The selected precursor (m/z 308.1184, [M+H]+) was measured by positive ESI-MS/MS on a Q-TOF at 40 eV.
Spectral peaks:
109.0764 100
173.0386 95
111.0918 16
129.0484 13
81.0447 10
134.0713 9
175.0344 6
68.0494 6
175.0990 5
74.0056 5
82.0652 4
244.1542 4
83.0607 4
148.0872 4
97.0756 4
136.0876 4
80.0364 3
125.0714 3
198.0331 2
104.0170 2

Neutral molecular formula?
C13H17N5O2S
Structural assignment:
CCn1cc(S(=O)(=O)Nc2nccc(C3CC3)n2)nc1C
Annotated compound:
N-(4-cyclopropylpyrimidin-2-yl)-1-ethyl-2-methyl-1H-imidazole-4-sulfonamide
